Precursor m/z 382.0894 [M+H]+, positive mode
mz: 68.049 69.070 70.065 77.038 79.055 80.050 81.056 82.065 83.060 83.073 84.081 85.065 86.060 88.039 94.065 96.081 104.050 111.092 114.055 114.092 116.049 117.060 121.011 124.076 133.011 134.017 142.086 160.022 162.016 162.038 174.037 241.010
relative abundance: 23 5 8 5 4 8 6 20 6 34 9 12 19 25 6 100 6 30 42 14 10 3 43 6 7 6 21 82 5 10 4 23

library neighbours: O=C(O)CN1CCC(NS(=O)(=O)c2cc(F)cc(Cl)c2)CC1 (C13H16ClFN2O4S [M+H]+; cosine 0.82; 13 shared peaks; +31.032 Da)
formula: C16H19N3O4S2
fragments: 241.010 C9H9N2O2S2+; 160.022 C9H6NS+; 114.055 C5H8NO2+; 111.092 C6H11N2+; 96.081 C6H10N+; 88.039 C3H6NO2+; 83.073 C5H9N+; 68.049 C4H6N+
rdbe: 9
name: 2-[4-(2-phenyl-1,3-thiazole-4-sulfonamido)piperidin-1-yl]acetic acid
smiles: O=C(O)CN1CCC(NS(=O)(=O)c2csc(-c3ccccc3)n2)CC1
instrument: Bruker timsTOF Pro 2
collision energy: 60 eV
ccs: 191.8
